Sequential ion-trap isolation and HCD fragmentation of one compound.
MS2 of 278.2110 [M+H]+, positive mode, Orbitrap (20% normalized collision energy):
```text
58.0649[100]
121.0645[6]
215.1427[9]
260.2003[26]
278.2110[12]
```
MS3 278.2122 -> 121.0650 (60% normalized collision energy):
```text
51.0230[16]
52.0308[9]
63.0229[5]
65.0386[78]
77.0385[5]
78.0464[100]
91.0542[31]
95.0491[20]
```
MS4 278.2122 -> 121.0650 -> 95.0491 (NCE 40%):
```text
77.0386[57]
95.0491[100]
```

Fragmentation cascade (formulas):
C17H28NO2+ -(C9H19NO)-> C8H9O+ -(C2H2)-> C6H7O+
FORMULA	C17H27NO2
SMILES	COc1ccc(C(CN(C)C)C2(O)CCCCC2)cc1
NAME	venlafaxine
